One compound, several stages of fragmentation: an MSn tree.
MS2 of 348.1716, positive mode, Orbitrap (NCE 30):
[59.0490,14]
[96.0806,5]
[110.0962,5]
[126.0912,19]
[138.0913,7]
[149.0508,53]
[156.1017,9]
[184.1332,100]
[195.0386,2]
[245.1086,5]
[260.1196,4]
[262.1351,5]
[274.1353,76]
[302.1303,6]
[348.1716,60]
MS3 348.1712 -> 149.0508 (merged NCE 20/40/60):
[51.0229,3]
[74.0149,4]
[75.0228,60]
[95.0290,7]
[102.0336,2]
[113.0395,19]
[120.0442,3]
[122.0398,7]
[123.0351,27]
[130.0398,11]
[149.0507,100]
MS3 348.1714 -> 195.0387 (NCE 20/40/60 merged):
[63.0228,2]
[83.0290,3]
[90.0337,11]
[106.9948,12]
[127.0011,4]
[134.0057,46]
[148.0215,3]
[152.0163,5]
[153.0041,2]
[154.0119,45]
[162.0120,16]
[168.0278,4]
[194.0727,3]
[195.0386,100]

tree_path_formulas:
C18H23FN3O3+ -(C10H17NO3)-> C8H6FN2+
1. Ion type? [M+H]+
2. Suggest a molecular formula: C18H22FN3O3
3. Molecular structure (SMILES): Fc1ccccc1-c1noc(CC2CCCN(C(=O)COCC)C2)n1
